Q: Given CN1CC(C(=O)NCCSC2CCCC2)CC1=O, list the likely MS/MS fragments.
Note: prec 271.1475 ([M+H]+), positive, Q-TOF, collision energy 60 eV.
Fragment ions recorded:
mz,intensity,formula
61.0105,3,C2H5S+
69.0714,6,C5H9+
70.0645,11,C4H8N+
91.0545,2,
98.0601,100,C5H8NO+
100.0419,2,
126.0516,2,C7H10S+
126.0560,8,C6H8NO2+
